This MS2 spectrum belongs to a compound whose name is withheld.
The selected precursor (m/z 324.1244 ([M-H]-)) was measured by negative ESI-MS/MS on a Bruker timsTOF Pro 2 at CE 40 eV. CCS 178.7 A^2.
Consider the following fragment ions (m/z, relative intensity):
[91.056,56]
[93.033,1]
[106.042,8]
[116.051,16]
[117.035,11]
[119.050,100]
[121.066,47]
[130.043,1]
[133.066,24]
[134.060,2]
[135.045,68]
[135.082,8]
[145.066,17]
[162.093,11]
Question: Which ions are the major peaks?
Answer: 162.093 C10H12NO-, 145.066 C10H9O-, 135.045 C8H7O2-, 133.066 C9H9O-, 121.066 C8H9O-, 119.050 C8H7O-, 116.051 C8H6N-, 91.056 C7H7-
Question: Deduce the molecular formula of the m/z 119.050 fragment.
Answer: C8H7O-
Question: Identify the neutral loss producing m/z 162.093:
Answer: C9H6O3
Question: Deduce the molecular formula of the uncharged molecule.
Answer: C19H19NO4
Question: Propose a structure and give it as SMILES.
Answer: CC(NC(=O)Cc1cccc(C(=O)O)c1)C1COc2ccccc21
